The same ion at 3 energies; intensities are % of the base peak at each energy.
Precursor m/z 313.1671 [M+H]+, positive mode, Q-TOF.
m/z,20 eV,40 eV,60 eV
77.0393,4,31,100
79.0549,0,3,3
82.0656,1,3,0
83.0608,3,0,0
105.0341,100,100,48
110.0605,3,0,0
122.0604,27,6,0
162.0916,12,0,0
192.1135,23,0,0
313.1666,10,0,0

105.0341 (C7H5O+) dominates at low energy and 77.0393 (C6H5+) at high energy.
1. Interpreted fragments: 192.1135 C10H14N3O+; 162.0916 C10H12NO+; 122.0604 C7H8NO+; 105.0341 C7H5O+; 77.0393 C6H5+
2. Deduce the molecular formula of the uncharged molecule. C17H20N4O2
3. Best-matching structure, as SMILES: CC(C)(NC(=O)c1ccccc1)c1noc(CCCCC#N)n1
